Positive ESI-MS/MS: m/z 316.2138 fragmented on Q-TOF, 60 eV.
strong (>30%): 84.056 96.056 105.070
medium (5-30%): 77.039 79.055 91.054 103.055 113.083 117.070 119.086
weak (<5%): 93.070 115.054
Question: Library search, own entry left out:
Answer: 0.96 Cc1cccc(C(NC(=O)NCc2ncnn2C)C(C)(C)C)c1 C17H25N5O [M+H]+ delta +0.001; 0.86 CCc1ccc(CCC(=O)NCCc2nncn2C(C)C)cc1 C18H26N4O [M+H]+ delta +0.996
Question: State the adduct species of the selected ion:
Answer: [M+H]+
Question: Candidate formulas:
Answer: C17H25N5O (+1.9 ppm), C15H30N3O2P (-3.3 ppm), C11H27F2N5O3 (-5.3 ppm), C14H29N5OS (-8.7 ppm); 10 CHNOPSFCl formulas within 10 ppm
Question: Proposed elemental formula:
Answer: C17H25N5O
Question: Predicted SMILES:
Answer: c1(C(NC(=O)NCc2ncnn2C)C(C)(C)C)ccccc1C
